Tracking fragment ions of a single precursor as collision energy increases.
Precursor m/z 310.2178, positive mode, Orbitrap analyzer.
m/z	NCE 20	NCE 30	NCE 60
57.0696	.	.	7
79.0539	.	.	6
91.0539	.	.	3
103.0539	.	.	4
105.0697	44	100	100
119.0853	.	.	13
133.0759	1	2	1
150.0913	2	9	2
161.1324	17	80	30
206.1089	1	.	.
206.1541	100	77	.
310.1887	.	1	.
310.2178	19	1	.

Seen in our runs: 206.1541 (C13H20NO+) tops the low-energy scan, 105.0697 (C8H9+) tops the high-energy scan.
adduct	[M+H]+
formula	C21H27NO
smiles	CC(C)Cc1ccc(C(C)C(=O)NC(C)c2ccccc2)cc1
